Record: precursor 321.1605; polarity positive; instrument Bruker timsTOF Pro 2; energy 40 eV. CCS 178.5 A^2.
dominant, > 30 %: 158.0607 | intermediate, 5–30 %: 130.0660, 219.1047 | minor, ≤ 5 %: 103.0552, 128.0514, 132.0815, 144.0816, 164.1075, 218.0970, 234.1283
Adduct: [M+H]+
Neutral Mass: 320.1525
Precursor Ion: C20H21N2O2+
Formula: C20H20N2O2
Name: 2-methyl-3-(2-phenylmorpholine-4-carbonyl)-1H-indole
Smiles: Cc1[nH]c2ccccc2c1C(=O)N1CCOC(c2ccccc2)C1
